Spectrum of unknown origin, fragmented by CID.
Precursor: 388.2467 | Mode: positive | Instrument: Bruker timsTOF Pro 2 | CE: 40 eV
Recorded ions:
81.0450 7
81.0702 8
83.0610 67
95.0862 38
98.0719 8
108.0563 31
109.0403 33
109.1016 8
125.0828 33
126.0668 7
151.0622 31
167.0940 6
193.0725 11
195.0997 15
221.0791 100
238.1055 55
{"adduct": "[M+H]+", "formula": "C19H29N7O2", "smiles": "c1(Cn2nnc(NC(=O)NC3CCC4(CCCCC4)CC3)c2C)noc(C)n1", "name": "3-{5-methyl-1-[(5-methyl-1,2,4-oxadiazol-3-yl)methyl]-1H-1,2,3-triazol-4-yl}-1-{spiro[5.5]undecan-3-yl}urea"}
